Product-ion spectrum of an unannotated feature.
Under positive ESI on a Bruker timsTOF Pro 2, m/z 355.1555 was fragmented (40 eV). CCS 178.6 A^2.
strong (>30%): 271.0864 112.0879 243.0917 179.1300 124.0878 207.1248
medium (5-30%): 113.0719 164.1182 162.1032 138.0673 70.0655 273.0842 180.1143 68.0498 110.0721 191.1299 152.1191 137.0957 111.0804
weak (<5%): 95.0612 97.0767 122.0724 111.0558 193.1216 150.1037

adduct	[M+H]+
formula	C14H22N6O3S
name	3-{[(2-cyanoethyl)(methyl)sulfamoyl]amino}-1-(1,3-dimethyl-1H-pyrazol-5-yl)piperidin-2-one
smiles	Cc1cc(N2CCCC(NS(=O)(=O)N(C)CCC#N)C2=O)n(C)n1
